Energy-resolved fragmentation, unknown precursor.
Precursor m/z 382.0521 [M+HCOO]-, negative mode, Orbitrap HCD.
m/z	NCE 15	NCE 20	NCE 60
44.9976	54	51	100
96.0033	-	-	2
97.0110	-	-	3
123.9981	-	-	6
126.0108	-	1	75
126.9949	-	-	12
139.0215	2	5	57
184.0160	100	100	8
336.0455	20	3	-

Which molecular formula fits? C16H16ClNO3S
Structure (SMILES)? C(CNC(=O)COc1ccc(Cl)cc1)c1ccc(C(C)=O)s1
